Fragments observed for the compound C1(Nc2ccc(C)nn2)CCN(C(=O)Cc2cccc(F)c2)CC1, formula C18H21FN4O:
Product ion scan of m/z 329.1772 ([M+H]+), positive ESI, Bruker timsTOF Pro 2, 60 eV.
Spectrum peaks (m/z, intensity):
80.0497	2
82.0664	2
83.0297	11
84.0812	19
93.0453	7
95.0617	2
109.0456	100
110.0720	43
122.0720	4
148.0889	3
CCS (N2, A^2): 168.7
